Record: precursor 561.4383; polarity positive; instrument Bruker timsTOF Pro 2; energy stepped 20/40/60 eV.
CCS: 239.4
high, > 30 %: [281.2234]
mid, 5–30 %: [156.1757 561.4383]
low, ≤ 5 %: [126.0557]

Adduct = [2M+H]+
Formula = C16H28N2O2
Groups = amide, lactam
Smiles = CCC1(CC)CCCN(C(=O)C2CCNC(=O)C2)CC1
